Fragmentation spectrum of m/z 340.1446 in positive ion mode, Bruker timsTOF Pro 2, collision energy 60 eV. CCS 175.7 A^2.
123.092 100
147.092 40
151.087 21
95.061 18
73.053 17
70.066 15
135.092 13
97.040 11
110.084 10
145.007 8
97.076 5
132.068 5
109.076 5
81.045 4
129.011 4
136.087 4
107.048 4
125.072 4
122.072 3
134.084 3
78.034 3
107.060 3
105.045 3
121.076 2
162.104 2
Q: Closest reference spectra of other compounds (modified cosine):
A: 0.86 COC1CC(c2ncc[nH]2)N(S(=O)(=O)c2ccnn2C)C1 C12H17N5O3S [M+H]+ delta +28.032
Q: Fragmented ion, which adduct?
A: [M+H]+
Q: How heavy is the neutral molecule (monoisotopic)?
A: 339.1365
Q: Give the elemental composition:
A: C14H21N5O3S
Q: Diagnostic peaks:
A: 70.066 = pyrrolinium (proline/pyrrolidine immonium)
Q: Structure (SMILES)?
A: COC1CC(c2nc(C)c(C)[nH]2)N(S(=O)(=O)c2ccnn2C)C1
